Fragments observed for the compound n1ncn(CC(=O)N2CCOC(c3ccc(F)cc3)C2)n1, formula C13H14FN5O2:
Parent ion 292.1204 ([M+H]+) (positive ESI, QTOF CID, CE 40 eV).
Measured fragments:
dominant, >30%: 109.046; 123.061; 148.057; 164.088; 135.062; 103.055; 194.098 | intermediate, 5-30%: 149.064; 182.098; 137.066; 136.057; 150.072; 162.072; 115.055; 147.061; 135.049; 133.046; 127.055; 121.045; 146.054
CCS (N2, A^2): 174.6
